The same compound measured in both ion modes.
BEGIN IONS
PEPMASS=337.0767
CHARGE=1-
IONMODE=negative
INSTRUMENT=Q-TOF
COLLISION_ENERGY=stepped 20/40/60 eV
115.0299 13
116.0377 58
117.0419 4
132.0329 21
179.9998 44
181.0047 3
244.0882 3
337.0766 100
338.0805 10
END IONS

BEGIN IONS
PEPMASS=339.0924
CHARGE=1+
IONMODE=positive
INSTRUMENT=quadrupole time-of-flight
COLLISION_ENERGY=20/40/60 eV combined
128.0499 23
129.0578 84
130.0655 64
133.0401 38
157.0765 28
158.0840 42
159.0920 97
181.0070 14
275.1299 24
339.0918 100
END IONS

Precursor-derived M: 338.0840 from 337.0767 as [M-H]-; 338.0851 from 339.0924 as [M+H]+.
Top-ranked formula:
C17H14N4O2S
Major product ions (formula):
from the [M-H]- precursor, 179.9998 C7H4N2O2S-; 116.0377 C7H4N2-; 115.0299 C7H3N2-
Translate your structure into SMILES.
CN(c1ccc2ccccc2n1)S(=O)(=O)c1c[nH]c2ncccc12
